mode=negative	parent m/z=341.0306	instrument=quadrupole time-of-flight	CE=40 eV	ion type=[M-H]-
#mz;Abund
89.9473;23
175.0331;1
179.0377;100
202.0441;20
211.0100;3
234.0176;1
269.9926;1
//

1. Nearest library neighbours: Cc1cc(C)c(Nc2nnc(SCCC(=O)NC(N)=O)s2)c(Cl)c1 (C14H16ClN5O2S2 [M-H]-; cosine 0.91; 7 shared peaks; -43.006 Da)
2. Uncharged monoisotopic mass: 342.0376
3. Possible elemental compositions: C20H13Cl2F (+0.1 ppm), C13H15ClN4OS2 (+0.9 ppm), C11H6N10O2S (-5.0 ppm), C13H12ClFN4O2S (+7.4 ppm), C21H5F3N2 (-7.6 ppm); 130 CHNOPSFCl formulas within 10 ppm
4. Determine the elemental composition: C13H15ClN4OS2
5. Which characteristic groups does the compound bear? amide, aniline nitrogen, thioether, benzene ring, aryl chloride
6. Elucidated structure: Cc1cc(C)c(Nc2nnc(SCCC(N)=O)s2)c(Cl)c1
